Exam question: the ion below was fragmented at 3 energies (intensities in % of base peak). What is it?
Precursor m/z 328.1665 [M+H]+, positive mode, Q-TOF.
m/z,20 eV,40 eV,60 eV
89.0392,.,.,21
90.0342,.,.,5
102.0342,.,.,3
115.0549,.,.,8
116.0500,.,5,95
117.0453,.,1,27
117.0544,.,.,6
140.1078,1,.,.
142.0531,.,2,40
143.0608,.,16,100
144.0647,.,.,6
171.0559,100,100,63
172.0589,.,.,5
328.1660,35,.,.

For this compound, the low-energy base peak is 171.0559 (C10H7N2O+) and the high-energy base peak is 143.0608 (C9H7N2+).
{"fragments": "171.0559 C10H7N2O+; 143.0608 C9H7N2+; 142.0531 C9H6N2+; 116.0500 C8H6N+; 89.0392 C7H5+", "formula": "C18H21N3O3", "smiles": "O=C(O)CCC1CCCN(C(=O)c2ccc(-n3cccn3)cc2)C1"}
